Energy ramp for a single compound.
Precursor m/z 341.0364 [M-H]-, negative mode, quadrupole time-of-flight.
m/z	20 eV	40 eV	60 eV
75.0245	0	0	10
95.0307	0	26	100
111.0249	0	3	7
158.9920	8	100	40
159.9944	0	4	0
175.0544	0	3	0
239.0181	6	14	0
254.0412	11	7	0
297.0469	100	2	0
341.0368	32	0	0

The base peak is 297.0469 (C11H10FN4O3S-) when the collision energy is low and 95.0307 (C6H4F-) when it is high.
Annotate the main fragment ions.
297.0469 C11H10FN4O3S-; 254.0412 C10H9FN3O2S-; 158.9920 C6H4FO2S-; 95.0307 C6H4F-
Formula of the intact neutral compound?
C12H11FN4O5S
Structural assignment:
O=C(N)Cn1cc(NS(=O)(=O)c2cc(F)cc(C(=O)O)c2)cn1
